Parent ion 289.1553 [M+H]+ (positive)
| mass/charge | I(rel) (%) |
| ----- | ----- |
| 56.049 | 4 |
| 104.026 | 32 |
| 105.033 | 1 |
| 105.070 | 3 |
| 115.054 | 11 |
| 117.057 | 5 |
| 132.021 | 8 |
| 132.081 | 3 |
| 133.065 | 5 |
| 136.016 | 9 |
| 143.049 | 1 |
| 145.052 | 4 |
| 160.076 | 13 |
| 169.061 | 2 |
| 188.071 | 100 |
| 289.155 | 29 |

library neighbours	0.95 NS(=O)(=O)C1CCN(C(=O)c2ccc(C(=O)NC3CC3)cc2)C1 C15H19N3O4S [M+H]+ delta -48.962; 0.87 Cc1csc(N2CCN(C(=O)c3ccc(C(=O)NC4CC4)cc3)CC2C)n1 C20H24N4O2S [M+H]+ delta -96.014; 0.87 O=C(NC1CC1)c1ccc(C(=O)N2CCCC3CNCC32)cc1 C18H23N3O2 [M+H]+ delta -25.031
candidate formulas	C8H22ClFN6O2 (+1.2 ppm), C13H21FN2O4 (-1.8 ppm), C7H22FN6O3P (+1.8 ppm), C16H20N2O3 (+2.2 ppm); 11 CHNOPSFCl formulas within 5 ppm
formula	C16H20N2O3
smiles	COC1CCN(C(=O)c2ccc(C(=O)NC3CC3)cc2)C1
instrument	Orbitrap ID-X
collision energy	stepped or merged NCE 20/30/60
